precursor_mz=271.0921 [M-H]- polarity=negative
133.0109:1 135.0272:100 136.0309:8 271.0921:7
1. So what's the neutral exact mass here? 272.0983
2. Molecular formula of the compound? C15H16N2OS
3. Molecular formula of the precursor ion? C15H15N2OS-
4. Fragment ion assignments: 135.0272 C8H7S-
5. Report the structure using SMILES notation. O=C(NCCn1cccc1)C1CSc2ccccc21
6. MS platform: Bruker timsTOF Pro 2
7. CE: 20 eV
8. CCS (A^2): 166.2
